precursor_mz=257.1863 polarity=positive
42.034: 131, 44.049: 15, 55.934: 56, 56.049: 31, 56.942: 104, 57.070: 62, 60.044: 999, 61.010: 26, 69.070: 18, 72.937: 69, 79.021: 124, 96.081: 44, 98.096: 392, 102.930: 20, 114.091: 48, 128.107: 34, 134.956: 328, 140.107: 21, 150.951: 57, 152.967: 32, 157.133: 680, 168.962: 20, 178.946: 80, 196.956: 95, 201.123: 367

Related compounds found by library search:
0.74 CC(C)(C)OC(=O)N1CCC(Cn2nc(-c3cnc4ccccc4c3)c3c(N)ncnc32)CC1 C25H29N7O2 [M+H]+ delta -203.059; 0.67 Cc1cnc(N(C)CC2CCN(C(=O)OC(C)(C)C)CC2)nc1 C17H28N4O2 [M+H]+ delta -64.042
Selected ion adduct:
[M+H]+
Which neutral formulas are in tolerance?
C13H24N2O3 (+1.3 ppm)
Composition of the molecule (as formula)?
C13H24N2O3
Substructures:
primary amine; carbamate; piperidine
What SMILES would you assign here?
CC(C)(C)OC(=O)N1CCC2(CC1)CC(N)CO2
Instrument:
Orbitrap ID-X, MSn scans merged into one pseudo-MS2
CE:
NCE 15/20/40/60 merged
